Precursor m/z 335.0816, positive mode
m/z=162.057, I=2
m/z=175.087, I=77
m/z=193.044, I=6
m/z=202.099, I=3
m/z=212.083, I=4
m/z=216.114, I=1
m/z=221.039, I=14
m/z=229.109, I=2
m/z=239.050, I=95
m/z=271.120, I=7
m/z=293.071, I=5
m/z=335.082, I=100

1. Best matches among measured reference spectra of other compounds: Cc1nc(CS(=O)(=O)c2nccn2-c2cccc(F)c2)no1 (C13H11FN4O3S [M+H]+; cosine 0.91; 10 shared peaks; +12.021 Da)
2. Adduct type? [M+H]+
3. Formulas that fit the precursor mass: C8H20Cl2N6O2S (-0.7 ppm), C12H8F2N8O2 (+1.5 ppm), C14H14N4O4S (+2.2 ppm), C10H13F2N6O3P (-3.5 ppm), C9H20FN2O6PS (-6.1 ppm); 99 CHNOPSFCl formulas within 10 ppm
4. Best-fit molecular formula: C14H14N4O4S
5. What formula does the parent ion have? C14H15N4O4S+
6. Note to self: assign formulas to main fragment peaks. 293.071 C12H13N4O3S+; 239.050 C10H11N2O3S+; 221.039 C10H9N2O2S+; 193.044 C9H9N2OS+; 175.087 C10H11N2O+
7. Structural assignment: c1ccc(OC)cc1-n1ccnc1S(=O)(=O)Cc1noc(C)n1
8. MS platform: Bruker timsTOF Pro 2
9. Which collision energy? 20 eV
10. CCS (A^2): 170.6
